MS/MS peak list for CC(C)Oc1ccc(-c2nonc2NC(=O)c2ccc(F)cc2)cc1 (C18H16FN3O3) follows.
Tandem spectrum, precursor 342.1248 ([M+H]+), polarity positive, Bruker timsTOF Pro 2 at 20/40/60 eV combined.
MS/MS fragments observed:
```
pico m/z 74.016, int. 3;
pico m/z 75.024, int. 4;
pico m/z 91.043, int. 3;
pico m/z 93.035, int. 6;
pico m/z 95.030, int. 42 (C6H4F+);
pico m/z 119.038, int. 78;
pico m/z 121.031, int. 54;
pico m/z 122.039, int. 28 (C7H5FN+);
pico m/z 123.026, int. 86 (C7H4FO+);
pico m/z 131.037, int. 2;
pico m/z 136.040, int. 9;
pico m/z 149.048, int. 12;
pico m/z 161.084, int. 18;
pico m/z 178.087, int. 12;
pico m/z 242.086, int. 7;
pico m/z 269.073, int. 42;
pico m/z 270.081, int. 74;
pico m/z 300.079, int. 6 (C15H11FN3O3+);
pico m/z 312.128, int. 100;
pico m/z 342.126, int. 20 (C18H17FN3O3+)
```
